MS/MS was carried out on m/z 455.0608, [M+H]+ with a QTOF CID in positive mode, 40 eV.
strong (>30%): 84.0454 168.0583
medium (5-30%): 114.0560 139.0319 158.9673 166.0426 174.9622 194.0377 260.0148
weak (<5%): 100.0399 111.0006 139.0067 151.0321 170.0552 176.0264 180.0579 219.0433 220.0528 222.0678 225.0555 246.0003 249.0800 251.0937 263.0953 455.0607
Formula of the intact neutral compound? C20H20Cl2N2O4S
Which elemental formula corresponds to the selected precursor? C20H21Cl2N2O4S+
Q: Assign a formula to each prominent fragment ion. 260.0148 C10H11ClNO3S+; 194.0377 C10H9ClNO+; 174.9622 C6H4ClO2S+; 168.0583 C9H11ClN+; 166.0426 C9H9ClN+; 158.9673 C6H4ClOS+; 114.0560 C5H8NO2+; 84.0454 C4H6NO+
Moieties: amide, sulfonamide, benzene ring, morpholine, aryl chloride
Which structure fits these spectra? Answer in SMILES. O=C(C1CN(S(=O)(=O)c2ccccc2Cl)CCO1)N1CCc2ccc(Cl)cc2C1
